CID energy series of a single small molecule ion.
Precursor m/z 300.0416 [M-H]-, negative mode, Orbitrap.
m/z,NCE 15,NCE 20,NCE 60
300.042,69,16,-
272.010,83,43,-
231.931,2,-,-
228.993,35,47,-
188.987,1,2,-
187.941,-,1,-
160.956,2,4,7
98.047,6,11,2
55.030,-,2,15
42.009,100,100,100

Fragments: 272.010 C9H8Cl2N5O-; 98.047 C2H4N5-
Formula: C11H13Cl2N5O
Smiles: n1nnc(NCc2cc(Cl)cc(Cl)c2OCC)n1C
